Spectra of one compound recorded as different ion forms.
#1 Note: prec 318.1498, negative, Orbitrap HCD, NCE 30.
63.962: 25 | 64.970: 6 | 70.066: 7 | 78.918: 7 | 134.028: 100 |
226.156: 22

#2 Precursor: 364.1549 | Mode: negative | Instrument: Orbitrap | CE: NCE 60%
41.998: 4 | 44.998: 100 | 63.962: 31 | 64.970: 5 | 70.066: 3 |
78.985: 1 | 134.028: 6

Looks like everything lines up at 319.1571 from 318.1498 as [M-H]-, 319.1567 from 364.1549 as [M+HCOO]- neutral.
formula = C13H25N3O4S
fragments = from the [M+HCOO]- precursor, 134.028 C4H8NO2S-, 64.970 HO2S-, 63.962 O2S-, 41.998 CNO-
smiles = CC1(C)COCCN1CCNC(=O)N1CCS(=O)(=O)CC1
